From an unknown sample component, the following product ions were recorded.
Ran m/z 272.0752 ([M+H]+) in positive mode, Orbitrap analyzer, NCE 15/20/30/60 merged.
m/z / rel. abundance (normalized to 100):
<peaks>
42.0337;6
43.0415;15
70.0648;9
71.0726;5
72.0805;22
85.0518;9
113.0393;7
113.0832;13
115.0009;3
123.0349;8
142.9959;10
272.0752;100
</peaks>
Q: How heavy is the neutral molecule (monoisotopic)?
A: 271.0678
Q: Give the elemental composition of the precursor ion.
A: C12H15FNO3S+
Q: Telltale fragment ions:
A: 70.0648 = pyrrolinium (proline/pyrrolidine immonium)
Q: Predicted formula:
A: C12H14FNO3S
Q: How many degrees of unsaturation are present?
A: 6
Q: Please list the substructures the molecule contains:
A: amide; sulfone; benzene ring; pyrrolidine; aryl fluoride
Q: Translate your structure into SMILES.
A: c1cc(F)ccc1S(=O)(=O)CC(=O)N1CCCC1
